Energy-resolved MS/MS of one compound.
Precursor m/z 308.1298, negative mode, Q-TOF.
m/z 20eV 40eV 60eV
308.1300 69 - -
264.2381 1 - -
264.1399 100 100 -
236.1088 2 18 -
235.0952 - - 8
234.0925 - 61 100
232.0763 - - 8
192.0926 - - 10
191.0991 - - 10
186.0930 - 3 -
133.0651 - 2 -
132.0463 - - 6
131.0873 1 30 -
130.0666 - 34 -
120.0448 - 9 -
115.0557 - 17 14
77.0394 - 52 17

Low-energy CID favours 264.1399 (C18H18NO-), whereas high-energy CID favours 234.0925 (C16H12NO-).
{"adduct": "[M-H]-", "formula": "C19H19NO3", "smiles": "CCC1c2ccccc2CCN1C(=O)c1cccc(C(=O)O)c1", "name": "3-(1-ethyl-1,2,3,4-tetrahydroisoquinoline-2-carbonyl)benzoic acid"}
